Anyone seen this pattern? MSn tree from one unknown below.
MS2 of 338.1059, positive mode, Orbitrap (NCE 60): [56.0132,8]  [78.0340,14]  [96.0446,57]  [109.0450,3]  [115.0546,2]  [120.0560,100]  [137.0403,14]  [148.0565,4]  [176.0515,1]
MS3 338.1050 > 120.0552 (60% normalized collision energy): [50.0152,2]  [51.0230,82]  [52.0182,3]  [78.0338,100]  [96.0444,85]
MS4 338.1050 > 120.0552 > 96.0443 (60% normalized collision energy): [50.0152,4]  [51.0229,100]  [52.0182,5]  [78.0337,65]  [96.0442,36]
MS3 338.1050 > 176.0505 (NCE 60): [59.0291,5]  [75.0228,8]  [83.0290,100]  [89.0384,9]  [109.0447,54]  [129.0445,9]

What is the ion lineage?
C17H13FN5O2+ -(C11H7FN2O2)-> C6H6N3+
C17H13FN5O2+ -(C7H6N4O)-> C10H7FNO+
Adduct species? [M+H]+
Anyone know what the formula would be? C17H12FN5O2
Deduced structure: Cc1ccc(-c2nnc(Cc3nc(-c4ccccn4)no3)o2)cc1F
